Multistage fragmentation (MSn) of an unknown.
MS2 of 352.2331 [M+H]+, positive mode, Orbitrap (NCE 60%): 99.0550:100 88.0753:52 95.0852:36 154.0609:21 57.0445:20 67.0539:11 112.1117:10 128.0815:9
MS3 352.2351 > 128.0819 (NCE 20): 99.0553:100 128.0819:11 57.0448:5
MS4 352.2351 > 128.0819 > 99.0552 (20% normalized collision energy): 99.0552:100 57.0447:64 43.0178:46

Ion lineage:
C17H30N5O3+ -(C12H20N2O2)-> C5H10N3O+ -(CH3N)-> C4H7N2O+
Q: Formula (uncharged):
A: C17H29N5O3
Q: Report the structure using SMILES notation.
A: Cc1noc(CCNC(=O)NCC2(N3CCOCC3)CCCCC2)n1
